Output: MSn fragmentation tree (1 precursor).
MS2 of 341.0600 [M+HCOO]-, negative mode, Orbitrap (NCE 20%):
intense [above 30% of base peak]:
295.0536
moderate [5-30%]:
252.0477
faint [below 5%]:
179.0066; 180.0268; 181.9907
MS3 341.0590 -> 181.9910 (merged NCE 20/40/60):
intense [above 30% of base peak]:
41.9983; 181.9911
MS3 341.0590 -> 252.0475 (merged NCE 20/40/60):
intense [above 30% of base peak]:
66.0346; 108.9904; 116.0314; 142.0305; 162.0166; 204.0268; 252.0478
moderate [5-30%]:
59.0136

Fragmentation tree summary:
C11H12F3N2O7- -(C2H3NO3)-> C9H9F3NO4-
FORMULA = C10H11F3N2O5
NAME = Trifluridine
SMILES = O=c1[nH]c(=O)n(C2CC(O)C(CO)O2)cc1C(F)(F)F
